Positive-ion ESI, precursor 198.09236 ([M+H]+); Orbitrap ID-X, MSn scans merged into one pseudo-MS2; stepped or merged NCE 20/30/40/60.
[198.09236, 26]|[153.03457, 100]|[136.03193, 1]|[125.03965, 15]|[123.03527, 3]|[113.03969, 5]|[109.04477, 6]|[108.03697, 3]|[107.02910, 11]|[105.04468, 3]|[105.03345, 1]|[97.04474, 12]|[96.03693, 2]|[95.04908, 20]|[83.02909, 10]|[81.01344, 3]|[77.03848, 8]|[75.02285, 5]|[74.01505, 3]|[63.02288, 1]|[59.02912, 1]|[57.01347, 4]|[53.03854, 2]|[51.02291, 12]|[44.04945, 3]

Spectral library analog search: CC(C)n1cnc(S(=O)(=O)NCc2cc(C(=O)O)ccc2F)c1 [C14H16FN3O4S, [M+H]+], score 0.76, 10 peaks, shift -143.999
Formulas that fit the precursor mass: C10H12FNO2 (-0.6 ppm), C5H13ClFN5 (+3.7 ppm)
Molecular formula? C10H12FNO2
Major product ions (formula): 153.03457 C8H6FO2+; 125.03965 C7H6FO+; 95.04908 C6H7O+
What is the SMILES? C(=O)(O)c1ccc(F)c(CN(C)C)c1
